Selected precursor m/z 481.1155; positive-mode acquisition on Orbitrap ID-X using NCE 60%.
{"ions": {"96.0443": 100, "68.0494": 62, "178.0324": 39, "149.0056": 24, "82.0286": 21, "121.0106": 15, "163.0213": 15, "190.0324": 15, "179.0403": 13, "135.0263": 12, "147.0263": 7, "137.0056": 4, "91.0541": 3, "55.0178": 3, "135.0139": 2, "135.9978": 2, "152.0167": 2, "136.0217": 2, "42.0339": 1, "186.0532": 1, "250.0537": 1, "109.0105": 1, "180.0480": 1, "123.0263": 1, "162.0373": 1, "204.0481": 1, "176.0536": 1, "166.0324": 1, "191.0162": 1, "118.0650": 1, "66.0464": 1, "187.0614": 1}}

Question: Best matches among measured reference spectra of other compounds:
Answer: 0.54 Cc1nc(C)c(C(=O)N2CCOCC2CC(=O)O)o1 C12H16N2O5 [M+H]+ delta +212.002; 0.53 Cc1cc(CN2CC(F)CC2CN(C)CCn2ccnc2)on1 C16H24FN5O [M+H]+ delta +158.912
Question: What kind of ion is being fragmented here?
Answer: [M+H]+
Question: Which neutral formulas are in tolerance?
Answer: C21H25ClF3O5P (+0.4 ppm), C21H19F3N4O4S (+0.7 ppm), C11H25F4N4O8PS (+3.2 ppm), C20H22F5N2O2PS (+4.7 ppm); 225 CHNOPSFCl formulas within 5 ppm
Question: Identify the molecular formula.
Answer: C21H19F3N4O4S
Question: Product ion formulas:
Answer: 137.0056 C7H5OS+; 135.0263 C8H7S+; 121.0106 C7H5S+; 96.0443 C5H6NO+; 82.0286 C4H4NO+; 68.0494 C4H6N+
Question: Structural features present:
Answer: amide, aniline nitrogen, nitro, thioether, benzene ring, trifluoromethyl
Question: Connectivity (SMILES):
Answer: Cc1cc(CSc2ccccc2C(=O)NCCNc2ccc(C(F)(F)F)cc2[N+](=O)[O-])on1
